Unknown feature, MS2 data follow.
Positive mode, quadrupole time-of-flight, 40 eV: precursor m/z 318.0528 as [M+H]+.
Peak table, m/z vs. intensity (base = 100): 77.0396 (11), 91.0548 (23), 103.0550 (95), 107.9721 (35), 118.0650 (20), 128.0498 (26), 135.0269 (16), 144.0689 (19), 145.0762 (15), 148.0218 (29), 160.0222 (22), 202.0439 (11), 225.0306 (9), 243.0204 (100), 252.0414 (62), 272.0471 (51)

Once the [M+H]+ adduct is accounted for, M = 318.0528 - 1.0073 = 317.0455 Da.
75 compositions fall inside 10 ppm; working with C12H10F3N3O2S (+3.0 ppm; RDBE 8).
Product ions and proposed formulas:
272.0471 C11H9F3N3S+, loss of formic acid (or H2O + CO) (CH2O2)
128.0498 C9H6N+, loss of C3H5F3N2O2S
118.0650 C8H8N+, loss of C4H3F3N2O2S
Substructures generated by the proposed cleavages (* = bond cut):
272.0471 *C(Cc1ccccc1)Nc1nc(C(F)(F)F)ns1
118.0650 *NC(*)Cc1ccccc1
Identified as O=C(O)C(Cc1ccccc1)Nc1nc(C(F)(F)F)ns1 (molecular formula C12H10F3N3O2S).
